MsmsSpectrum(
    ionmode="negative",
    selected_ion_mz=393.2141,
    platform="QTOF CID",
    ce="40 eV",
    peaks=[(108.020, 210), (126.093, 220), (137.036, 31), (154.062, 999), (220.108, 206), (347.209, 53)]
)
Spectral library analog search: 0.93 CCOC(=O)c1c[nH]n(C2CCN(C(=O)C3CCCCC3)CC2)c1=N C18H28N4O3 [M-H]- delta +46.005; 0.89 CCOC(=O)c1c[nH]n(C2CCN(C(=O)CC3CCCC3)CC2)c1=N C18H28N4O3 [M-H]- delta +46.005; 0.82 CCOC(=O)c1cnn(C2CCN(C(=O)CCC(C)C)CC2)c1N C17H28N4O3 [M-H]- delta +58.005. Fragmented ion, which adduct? [M+HCOO]-. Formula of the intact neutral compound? C18H28N4O3. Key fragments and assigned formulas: 347.209 C18H27N4O3-; 220.108 C11H14N3O2-; 154.062 C6H8N3O2-; 126.093 C7H12NO-; 108.020 C4H2N3O-. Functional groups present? ester; amide; piperidine; pyrazole. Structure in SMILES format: CCOC(=O)c1c[nH]n(C2CCN(C(=O)C3(C)CCCC3)CC2)c1=N.
